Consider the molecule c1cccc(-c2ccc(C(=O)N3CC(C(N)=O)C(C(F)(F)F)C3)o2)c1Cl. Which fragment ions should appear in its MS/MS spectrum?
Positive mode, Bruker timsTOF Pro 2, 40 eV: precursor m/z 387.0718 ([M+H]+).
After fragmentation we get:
Abundant [> 30 %] at m/z 149.0161	205.0063.
Less abundant [5–30 %] at m/z 166.0483 [C6H7F3NO+].
Collision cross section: 181.7
